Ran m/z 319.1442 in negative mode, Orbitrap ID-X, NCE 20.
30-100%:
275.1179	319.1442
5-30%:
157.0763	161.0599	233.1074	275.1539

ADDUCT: [M-H]-
CANDIDATE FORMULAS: C15H21ClN6 (-0.5 ppm), C13H17FN8O (+1.7 ppm), C10H18F2N8O2 (-1.9 ppm), C20H20N2O2 (-3.1 ppm), C11H22FN6O2P (-3.5 ppm); 17 CHNOPSFCl formulas within 5 ppm
FORMULA: C20H20N2O2
FRAGMENTS: 275.1539 C19H19N2-, 275.1179 C18H15N2O-, 233.1074 C16H13N2-, 157.0763 C10H9N2-
SMILES: C1(=O)OC(C)CC2=C1C(c1ccc(C)cc1)Nc1ccccc1N2
